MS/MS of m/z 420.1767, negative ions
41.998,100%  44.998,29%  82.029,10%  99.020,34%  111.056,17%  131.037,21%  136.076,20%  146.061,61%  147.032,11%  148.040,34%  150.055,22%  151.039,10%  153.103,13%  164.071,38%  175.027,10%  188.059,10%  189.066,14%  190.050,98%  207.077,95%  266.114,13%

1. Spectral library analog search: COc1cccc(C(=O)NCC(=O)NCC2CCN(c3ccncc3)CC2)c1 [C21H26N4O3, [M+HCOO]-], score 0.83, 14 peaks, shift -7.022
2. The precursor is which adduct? [M+HCOO]-
3. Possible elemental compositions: C12H22FN9O4 (+1.6 ppm), C19H25N3O5 (-2.5 ppm), C18H31FNO2PS (-3.2 ppm), C15H21N9O3 (+4.7 ppm); 34 CHNOPSFCl formulas within 5 ppm
4. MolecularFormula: C19H25N3O5
5. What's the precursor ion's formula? C20H26N3O7-
6. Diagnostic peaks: 41.998 = cyanate
7. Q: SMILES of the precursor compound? COc1cccc(C(=O)NCC(=O)NC2CCC(=O)NC2C2CCCO2)c1
8. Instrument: Orbitrap ID-X
9. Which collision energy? NCE 60%
